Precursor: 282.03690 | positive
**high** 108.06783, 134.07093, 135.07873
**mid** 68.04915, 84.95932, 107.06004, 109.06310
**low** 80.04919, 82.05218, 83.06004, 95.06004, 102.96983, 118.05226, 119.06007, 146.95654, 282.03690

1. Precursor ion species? [M+H]+
2. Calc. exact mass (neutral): 281.0293
3. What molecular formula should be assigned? C11H11N3O2S2
4. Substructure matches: sulfonamide; thiophene; pyrimidine
5. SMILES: O=S(=O)(Nc1cnc(C2CC2)nc1)c1ccsc1
6. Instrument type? Orbitrap ID-X
7. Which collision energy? NCE 45%
